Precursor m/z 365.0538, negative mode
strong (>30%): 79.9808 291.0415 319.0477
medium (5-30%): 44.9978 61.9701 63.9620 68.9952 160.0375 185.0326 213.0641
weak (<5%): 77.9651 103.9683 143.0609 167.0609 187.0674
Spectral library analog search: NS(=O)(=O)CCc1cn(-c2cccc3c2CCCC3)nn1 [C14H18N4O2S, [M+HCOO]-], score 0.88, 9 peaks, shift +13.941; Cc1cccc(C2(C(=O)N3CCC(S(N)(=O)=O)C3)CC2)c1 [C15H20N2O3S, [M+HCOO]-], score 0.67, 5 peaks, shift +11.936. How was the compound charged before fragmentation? [M+HCOO]-. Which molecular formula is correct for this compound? C11H11F3N4O2S. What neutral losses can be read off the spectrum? CH2O2 (formic acid from the adduct) to 319.0477. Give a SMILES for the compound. NS(=O)(=O)CCc1cn(-c2ccccc2C(F)(F)F)nn1. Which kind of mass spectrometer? Orbitrap ID-X. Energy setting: stepped or merged NCE 15/20/60.
